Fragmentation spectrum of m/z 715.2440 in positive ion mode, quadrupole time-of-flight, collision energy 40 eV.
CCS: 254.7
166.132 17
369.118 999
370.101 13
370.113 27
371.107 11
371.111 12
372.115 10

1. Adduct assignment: [2M+Na]+
2. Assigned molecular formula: C17H19FN4OS
3. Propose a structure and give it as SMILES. O=C(NC1CC1)C1CCCN1c1nnc(Cc2ccc(F)cc2)s1
